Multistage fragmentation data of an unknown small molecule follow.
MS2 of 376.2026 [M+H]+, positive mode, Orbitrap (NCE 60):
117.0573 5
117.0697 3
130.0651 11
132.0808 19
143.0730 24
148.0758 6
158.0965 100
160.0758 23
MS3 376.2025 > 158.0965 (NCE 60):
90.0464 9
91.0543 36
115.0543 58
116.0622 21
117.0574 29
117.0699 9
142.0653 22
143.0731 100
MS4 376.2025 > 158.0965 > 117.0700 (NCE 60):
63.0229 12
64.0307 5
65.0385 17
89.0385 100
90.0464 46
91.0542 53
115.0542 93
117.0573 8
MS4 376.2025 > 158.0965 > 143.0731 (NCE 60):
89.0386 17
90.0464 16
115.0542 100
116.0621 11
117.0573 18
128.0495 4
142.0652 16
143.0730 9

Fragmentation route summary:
C23H26N3O2+ -(C12H14N2O2)-> C11H12N+ -(C2H3N)-> C9H9+
C23H26N3O2+ -(C12H14N2O2)-> C11H12N+ -(CH3)-> C10H9N+
{"formula": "C23H25N3O2", "smiles": "COc1cccc2ccn(CCC(=O)NCCc3cn(C)c4ccccc34)c12"}
